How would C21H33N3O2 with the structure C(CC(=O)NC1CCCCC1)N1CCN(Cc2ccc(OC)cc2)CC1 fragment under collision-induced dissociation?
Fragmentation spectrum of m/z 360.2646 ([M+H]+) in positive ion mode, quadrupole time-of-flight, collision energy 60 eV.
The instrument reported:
LARGE: m/z 121.066
MEDIUM: m/z 77.039,78.047,91.055
SMALL: m/z 106.042
CCS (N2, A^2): 204.3
